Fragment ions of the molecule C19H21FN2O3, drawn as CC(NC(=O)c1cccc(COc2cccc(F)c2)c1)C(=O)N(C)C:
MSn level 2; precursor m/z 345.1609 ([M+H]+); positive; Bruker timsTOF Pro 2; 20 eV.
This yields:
229.0665 / 100; 272.1087 / 50; 300.1039 / 22
Ion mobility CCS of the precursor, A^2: 249.9
